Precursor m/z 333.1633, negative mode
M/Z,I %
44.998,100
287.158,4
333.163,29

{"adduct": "[M+HCOO]-", "candidate_formulas": "C14H22F2N2O2 (+0.6 ppm), C9H20N8O3 (-2.6 ppm), C9H23ClF2N6 (+3.5 ppm); 10 CHNOPSFCl formulas within 5 ppm", "formula": "C14H22F2N2O2", "smiles": "O=C(NC1CCC(F)(F)CC1)NC1CC12CCOCC2", "name": "1-(4,4-difluorocyclohexyl)-3-{6-oxaspiro[2.5]octan-1-yl}urea", "instrument": "Orbitrap ID-X", "collision_energy": "15% (normalized)"}
